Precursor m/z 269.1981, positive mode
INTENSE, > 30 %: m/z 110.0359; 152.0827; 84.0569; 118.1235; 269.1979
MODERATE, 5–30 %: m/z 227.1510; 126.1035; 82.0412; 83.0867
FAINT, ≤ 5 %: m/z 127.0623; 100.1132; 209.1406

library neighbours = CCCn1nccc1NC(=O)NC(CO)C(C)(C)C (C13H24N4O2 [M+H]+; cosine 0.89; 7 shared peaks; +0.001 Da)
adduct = [M+H]+
neutral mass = 268.1899
formula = C13H24N4O2
fragments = 227.1510 C10H19N4O2+, 152.0827 C7H10N3O+, 118.1235 C6H16NO+, 110.0359 C4H4N3O+, 84.0569 C3H6N3+
neutral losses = C3H6 (propene) to 227.1510
smiles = C(O)C(CC(C)C)NC(=O)Nc1ccnn1C(C)C
instrument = Bruker timsTOF Pro 2
collision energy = 20/40/60 eV combined
